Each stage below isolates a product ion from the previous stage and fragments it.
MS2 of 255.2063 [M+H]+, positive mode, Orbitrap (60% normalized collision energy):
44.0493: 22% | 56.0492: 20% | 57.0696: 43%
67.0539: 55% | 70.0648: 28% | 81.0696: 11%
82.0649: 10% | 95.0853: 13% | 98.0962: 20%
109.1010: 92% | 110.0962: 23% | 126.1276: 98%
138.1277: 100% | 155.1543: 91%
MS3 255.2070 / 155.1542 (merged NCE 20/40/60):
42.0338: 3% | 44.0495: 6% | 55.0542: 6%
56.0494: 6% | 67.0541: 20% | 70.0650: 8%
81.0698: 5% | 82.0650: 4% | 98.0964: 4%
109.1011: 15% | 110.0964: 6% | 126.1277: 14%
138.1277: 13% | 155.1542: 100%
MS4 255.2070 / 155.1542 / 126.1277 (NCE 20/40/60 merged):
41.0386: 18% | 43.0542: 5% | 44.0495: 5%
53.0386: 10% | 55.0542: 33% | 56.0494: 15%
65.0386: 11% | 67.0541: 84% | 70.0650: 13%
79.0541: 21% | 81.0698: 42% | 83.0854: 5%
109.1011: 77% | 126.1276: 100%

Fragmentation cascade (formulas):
C14H27N2O2+, minus C5H8O2 gives C9H19N2+, minus CH3N gives C8H16N+
formula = C14H26N2O2
smiles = CC(C)(C)OC(=O)N1CCCC2(CCNCC2)C1
